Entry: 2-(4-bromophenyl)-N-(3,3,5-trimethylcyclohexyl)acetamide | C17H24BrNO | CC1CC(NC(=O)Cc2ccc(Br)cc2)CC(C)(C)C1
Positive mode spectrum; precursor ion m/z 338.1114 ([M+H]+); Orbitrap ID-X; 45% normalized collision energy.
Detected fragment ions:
213.9863 100 C8H9BrNO+
168.9648 98 C7H6Br+
69.0697 85 C5H9+
83.0854 23 C6H11+
57.0698 14 C4H9+
55.0542 5 C4H7+
338.1111 3 C17H25BrNO+
41.0386 2 C3H5+
